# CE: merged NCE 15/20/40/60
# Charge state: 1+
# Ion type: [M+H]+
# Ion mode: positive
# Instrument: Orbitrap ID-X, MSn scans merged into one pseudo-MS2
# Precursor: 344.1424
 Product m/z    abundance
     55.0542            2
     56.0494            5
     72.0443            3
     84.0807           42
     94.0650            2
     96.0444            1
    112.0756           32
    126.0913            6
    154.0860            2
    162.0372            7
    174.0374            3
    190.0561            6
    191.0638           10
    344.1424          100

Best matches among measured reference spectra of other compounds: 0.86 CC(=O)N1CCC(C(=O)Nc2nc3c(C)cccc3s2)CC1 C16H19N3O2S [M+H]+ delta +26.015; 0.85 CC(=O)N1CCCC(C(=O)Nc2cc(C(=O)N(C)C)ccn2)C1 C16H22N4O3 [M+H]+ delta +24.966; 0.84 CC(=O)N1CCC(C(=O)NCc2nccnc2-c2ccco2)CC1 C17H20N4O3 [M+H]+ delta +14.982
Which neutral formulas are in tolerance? C18H21N3O2S (-0.9 ppm), C13H22ClN7S (+1.5 ppm), C10H23ClFN7OS (-1.8 ppm), C13H24F2NO5P (-2.6 ppm), C20H22ClNO2 (+3.5 ppm); 27 CHNOPSFCl formulas within 5 ppm
Assigned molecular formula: C18H21N3O2S
Annotated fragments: 191.0638 C10H11N2S+; 190.0561 C10H10N2S+; 162.0372 C9H8NS+; 112.0756 C6H10NO+; 84.0807 C5H10N+
Best-matching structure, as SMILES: CC(=O)N1CCC(C(=O)NCc2ccnc(-c3cccs3)c2)CC1
